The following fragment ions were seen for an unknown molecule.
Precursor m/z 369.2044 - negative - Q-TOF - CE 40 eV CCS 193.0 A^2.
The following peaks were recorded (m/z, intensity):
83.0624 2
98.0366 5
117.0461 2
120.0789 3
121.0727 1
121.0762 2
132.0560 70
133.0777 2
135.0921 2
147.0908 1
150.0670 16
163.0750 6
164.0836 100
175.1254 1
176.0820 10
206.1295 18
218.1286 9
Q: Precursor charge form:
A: [M-H]-
Q: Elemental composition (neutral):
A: C19H26N6O2
Q: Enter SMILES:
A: CNc1ncccc1C(=O)N1CCC(C2CC2)C1c1n[nH]c(=O)n1C(C)C
